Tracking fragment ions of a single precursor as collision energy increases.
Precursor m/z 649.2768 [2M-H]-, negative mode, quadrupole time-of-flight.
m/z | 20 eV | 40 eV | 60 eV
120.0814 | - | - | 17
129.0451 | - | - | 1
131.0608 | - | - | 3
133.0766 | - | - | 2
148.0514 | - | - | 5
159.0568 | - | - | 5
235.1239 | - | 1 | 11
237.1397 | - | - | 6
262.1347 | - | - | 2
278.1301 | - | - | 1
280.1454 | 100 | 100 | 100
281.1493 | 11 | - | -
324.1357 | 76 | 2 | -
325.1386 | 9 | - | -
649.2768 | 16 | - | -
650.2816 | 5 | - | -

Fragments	324.1357 C18H18N3O3-; 280.1454 C17H18N3O-; 120.0814 C8H10N-
Formula	C18H19N3O3
Name	2-[3-(5,6,7,8-tetrahydroquinazoline-6-amido)phenyl]propanoic acid
Smiles	CC(C(=O)O)c1cccc(NC(=O)C2CCc3ncncc3C2)c1
